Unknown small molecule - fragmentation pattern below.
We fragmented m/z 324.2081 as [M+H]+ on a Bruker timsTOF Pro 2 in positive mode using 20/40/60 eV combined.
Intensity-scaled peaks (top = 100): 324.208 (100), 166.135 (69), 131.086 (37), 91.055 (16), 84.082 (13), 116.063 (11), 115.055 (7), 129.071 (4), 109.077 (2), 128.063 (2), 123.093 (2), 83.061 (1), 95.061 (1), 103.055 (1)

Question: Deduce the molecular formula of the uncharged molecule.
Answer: C20H25N3O
Question: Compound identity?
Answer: 2-(3-cyclopropylphenyl)-1-[4-(1-methyl-1H-pyrazol-5-yl)piperidin-1-yl]ethan-1-one
Question: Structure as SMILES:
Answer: Cn1nccc1C1CCN(C(=O)Cc2cccc(C3CC3)c2)CC1
